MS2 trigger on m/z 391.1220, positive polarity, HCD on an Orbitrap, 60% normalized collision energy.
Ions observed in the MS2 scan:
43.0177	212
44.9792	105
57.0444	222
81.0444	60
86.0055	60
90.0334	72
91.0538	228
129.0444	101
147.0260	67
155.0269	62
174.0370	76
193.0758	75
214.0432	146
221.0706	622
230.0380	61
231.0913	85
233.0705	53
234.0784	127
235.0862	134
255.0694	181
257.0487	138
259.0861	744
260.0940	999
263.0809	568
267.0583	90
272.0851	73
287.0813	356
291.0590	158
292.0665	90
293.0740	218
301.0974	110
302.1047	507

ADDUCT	[M+H]+
FORMULA	C21H18N4O2S
SMILES	CNc1nc(C)c(-c2nc3ccccc3c(=O)n2-c2ccc(C(C)=O)cc2)s1
